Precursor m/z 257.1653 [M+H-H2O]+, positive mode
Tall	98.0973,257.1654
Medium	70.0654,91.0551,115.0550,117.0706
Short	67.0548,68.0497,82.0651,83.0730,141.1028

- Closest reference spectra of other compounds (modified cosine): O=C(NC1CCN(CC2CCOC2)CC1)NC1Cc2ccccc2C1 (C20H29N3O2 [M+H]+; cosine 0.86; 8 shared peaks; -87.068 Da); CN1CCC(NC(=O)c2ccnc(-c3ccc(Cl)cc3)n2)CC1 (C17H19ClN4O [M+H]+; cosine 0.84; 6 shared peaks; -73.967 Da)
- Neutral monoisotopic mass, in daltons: 274.1681
- MolecularFormula: C16H22N2O2
- Equivalents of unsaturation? 7
- Compound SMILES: CN(CC1(O)CCC1)C(=O)NC1Cc2ccccc2C1
- MS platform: Bruker timsTOF Pro 2
- Collision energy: 20/40/60 eV combined
- CCS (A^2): 163.8
